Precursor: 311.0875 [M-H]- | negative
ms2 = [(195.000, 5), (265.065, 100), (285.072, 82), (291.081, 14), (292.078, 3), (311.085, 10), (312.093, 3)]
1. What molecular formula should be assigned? C14H17FN2O3S
2. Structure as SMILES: C#CC(C)(CC)NS(=O)(=O)c1ccc(F)c(NC(C)=O)c1
3. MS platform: Bruker timsTOF Pro 2
4. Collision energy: 20 eV
5. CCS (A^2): 175.9
